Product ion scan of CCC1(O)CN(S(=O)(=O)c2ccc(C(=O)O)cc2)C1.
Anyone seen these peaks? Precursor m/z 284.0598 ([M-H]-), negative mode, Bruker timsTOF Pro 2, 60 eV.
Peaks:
63.963 100 O2S-
71.052 7
76.032 41 C6H4-
77.040 25 C6H5-
92.027 5 C6H4O-
93.034 45 C6H5O-
93.038 6
121.030 5 C7H5O2-
139.993 5 C6H4O2S-
